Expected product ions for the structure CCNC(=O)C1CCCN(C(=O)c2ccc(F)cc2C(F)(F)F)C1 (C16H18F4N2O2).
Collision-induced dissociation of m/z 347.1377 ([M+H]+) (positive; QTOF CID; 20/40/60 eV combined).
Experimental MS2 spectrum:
139.123 5
163.017 36
191.012 100
274.085 5
302.080 16
327.132 3
329.128 6
347.138 36
